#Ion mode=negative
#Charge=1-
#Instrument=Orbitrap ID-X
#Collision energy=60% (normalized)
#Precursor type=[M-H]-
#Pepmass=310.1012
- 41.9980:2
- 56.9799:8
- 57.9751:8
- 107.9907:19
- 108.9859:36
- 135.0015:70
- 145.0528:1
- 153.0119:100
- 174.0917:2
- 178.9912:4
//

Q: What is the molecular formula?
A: C17H17N3OS
Q: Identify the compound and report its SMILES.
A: CCC(C)c1ccccc1NC(=O)c1ccc2nsnc2c1
